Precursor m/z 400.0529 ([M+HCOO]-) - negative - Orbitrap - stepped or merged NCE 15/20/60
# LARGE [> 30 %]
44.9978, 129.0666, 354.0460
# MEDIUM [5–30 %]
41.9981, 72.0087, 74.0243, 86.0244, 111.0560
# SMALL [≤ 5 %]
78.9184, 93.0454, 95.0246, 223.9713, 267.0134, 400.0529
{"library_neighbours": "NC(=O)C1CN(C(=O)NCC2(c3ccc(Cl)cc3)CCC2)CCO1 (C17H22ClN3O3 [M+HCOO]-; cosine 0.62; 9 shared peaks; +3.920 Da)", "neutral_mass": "355.0532", "formula": "C14H18BrN3O3", "precursor_ion": "C15H19BrN3O5-", "fragments": "354.0460 C14H17BrN3O3-, 129.0666 C5H9N2O2-, 86.0244 C3H4NO2-, 74.0243 C2H4NO2-, 41.9981 CNO-", "neutral_losses": "CH2O2 (formic acid from the adduct) to 354.0460", "diagnostic_ions": "41.9981 = cyanate", "smiles": "CC(NC(=O)N1CCOC(C(N)=O)C1)c1ccc(Br)cc1"}
